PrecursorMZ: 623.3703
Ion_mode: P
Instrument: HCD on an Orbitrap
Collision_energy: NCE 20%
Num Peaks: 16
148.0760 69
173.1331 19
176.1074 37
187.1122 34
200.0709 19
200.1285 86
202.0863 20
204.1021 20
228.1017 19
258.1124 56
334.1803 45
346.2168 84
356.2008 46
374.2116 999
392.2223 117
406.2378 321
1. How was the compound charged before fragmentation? [M+H]+
2. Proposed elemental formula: C36H50N2O7
3. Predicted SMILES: COC1C=CC=CC=CCC(OC(=O)C(C)NC(=O)C2CCCCC2)C(C)C(O)C(C)=CCCc2cc(O)cc(c2)NC(=O)C1
4. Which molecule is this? Trienomycin A
5. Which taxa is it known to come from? Streptomyces seoulensis
